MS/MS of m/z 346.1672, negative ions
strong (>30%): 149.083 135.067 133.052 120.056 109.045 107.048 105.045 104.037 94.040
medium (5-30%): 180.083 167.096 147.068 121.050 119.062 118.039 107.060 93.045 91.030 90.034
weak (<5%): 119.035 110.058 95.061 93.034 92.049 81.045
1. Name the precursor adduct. [M-H]-
2. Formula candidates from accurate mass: C16H26FNO6 (+0.2 ppm), C17H30FNOS2 (-2.3 ppm), C17H22FN5O2 (-3.7 ppm), C19H26ClN3O (-5.7 ppm), C11H28Cl2FN7 (-6.5 ppm); 36 CHNOPSFCl formulas within 10 ppm
3. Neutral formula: C17H22FN5O2
4. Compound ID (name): N-[(3-fluoro-4-methylphenyl)methyl]-2-[(3S,4S)-3-methoxy-4-(1H-1,2,3-triazol-4-yl)pyrrolidin-1-yl]acetamide
5. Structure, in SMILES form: COC1CN(CC(=O)NCc2ccc(C)c(F)c2)CC1c1c[nH]nn1
6. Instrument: Bruker timsTOF Pro 2
7. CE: 60 eV
8. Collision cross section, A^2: 257.2
